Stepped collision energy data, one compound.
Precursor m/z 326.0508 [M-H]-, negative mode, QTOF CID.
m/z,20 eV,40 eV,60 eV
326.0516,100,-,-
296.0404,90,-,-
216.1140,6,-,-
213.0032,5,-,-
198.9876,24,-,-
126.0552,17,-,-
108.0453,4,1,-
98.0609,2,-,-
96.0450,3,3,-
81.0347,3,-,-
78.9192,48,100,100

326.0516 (C13H17BrN3O2-) rules the low-energy spectrum, and 78.9192 (Br-) rules the high-energy one.
Question: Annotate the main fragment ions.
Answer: 296.0404 C12H15BrN3O-; 198.9876 C7H8BrN2-; 126.0552 C6H8NO2-; 78.9192 Br-
Question: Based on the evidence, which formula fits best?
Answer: C13H18BrN3O2
Question: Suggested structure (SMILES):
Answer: CC(C)c1ncc(Br)c(C(=O)NC2(CCO)CC2)n1
